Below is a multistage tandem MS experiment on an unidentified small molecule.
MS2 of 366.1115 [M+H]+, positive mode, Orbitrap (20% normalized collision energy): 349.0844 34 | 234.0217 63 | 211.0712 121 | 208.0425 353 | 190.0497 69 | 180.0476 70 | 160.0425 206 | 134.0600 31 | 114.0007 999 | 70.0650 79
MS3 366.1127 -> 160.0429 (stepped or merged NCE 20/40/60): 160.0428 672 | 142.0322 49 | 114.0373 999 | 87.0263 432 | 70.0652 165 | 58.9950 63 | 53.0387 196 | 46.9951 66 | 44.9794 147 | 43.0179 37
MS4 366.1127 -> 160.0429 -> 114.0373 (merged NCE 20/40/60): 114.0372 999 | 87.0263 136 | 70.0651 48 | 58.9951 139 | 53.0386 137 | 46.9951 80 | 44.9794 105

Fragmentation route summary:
C16H20N3O5S+ -(C10H10N2O3)-> C6H10NO2S+ -(CH2O2)-> C5H8NS+
State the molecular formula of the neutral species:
C16H19N3O5S
What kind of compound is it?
Lactams / Beta lactams
Biosynthetic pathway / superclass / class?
Amino acids and Peptides / β-lactams / Penicillins
Suggested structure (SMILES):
c1cc(C(N)C(=O)NC2C(=O)N3C2SC(C)(C)C3C(=O)O)ccc1O
State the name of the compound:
amoxicillin
